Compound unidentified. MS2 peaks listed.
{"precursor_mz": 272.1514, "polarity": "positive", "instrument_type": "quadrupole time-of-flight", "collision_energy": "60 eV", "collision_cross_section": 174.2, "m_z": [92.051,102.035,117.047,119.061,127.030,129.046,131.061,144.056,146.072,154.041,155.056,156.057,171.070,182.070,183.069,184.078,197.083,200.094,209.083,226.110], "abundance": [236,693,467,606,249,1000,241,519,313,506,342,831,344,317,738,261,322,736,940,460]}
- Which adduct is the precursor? [M+H]+
- What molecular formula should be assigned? C14H17N5O
- Identity: 1-[5-(6-aminopyridin-3-yl)pyrimidin-2-yl]piperidin-3-ol
- Give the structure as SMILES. c1cc(-c2cnc(N3CCCC(O)C3)nc2)cnc1N
